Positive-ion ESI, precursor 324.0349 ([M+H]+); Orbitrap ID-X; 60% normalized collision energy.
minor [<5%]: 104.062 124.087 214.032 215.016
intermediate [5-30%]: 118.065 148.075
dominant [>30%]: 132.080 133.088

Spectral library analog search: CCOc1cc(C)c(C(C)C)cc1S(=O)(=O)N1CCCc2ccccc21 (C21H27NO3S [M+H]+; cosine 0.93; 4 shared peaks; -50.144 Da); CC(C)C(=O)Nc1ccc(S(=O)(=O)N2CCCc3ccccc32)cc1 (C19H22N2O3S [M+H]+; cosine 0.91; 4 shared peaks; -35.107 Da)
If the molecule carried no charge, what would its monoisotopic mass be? 323.0286
Which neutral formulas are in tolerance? C9H6ClN9O3 (-1.8 ppm), C14H13NO4S2 (-3.0 ppm), C11H15Cl2N3O2S (+4.4 ppm), C13H13Cl2F2NO2 (-4.7 ppm); 41 CHNOPSFCl formulas within 5 ppm
Neutral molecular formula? C14H13NO4S2
Interpreted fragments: 133.088 C9H11N+; 132.080 C9H10N+; 118.065 C8H8N+
Inferred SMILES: O=C(O)c1sccc1S(=O)(=O)N1CCCc2ccccc21
